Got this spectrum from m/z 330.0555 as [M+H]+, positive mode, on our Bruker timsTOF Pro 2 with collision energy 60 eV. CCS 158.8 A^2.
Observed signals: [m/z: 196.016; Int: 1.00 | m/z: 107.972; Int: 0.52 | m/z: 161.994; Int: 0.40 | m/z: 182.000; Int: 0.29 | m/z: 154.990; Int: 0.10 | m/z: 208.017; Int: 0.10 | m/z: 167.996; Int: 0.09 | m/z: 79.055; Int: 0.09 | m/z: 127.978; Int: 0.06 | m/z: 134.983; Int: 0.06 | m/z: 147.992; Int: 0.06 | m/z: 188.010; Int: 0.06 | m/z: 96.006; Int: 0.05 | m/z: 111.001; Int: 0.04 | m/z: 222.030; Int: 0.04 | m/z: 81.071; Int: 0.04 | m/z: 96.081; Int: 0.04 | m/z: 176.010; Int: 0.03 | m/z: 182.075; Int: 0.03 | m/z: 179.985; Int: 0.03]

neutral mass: 329.0480
precursor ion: C10H15F3N3O2S2+
fragments: 196.016 C5H5F3N3S+, 182.000 C4H3F3N3S+, 154.990 C3H2F3N2S+
formula: C10H14F3N3O2S2
rdbe: 4
groups: sulfone, trifluoromethyl
smiles: CS(=O)(=O)C1CCCN(c2nc(C(F)(F)F)ns2)CC1
name: 4-methanesulfonyl-1-[3-(trifluoromethyl)-1,2,4-thiadiazol-5-yl]azepane
